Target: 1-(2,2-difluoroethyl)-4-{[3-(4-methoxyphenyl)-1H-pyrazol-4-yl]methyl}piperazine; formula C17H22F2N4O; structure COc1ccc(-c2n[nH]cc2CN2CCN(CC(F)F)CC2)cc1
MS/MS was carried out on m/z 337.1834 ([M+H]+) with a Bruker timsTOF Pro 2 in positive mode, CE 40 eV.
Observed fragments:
187.087   1000, 160.076   223, 172.064   179, 151.104   153, 170.061   147, 145.057   84, 140.050   50, 144.067   50, 156.068   43, 133.065   34, 147.067   29, 155.061   25, 192.085   25, 108.063   23, 117.058   23, 158.061   21.
Collision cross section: 173.8
